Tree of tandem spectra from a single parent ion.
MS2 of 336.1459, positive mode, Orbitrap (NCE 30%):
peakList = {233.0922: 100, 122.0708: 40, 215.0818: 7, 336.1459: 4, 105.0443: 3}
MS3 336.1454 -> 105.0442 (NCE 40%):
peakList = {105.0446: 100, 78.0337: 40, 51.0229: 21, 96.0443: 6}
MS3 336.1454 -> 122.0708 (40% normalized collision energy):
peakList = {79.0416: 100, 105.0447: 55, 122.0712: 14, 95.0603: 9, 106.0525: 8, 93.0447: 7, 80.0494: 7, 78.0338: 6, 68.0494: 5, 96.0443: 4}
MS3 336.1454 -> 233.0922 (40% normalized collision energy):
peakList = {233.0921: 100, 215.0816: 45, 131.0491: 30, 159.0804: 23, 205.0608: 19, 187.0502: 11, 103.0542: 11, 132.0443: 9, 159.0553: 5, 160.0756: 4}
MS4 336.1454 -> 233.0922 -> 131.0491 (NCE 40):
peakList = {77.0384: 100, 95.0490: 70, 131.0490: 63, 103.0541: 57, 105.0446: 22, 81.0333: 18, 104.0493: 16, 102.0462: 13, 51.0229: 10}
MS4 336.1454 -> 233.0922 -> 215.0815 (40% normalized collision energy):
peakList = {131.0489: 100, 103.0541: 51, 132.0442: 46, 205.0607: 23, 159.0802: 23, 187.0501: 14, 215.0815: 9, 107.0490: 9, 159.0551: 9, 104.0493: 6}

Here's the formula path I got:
C18H18N5O2+ -(C12H13N3O2)-> C6H5N2+
C18H18N5O2+ -(C12H10N2O2)-> C6H8N3+
Which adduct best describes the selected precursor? [M+H]+
Which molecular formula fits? C18H17N5O2
So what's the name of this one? 3-(3-ethoxyphenyl)-N'-(3-pyridinylmethylene)-1H-pyrazole-5-carbohydrazide
What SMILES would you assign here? c1ccc(C=NNC(=O)c2cc(-c3cccc(OCC)c3)n[nH]2)cn1
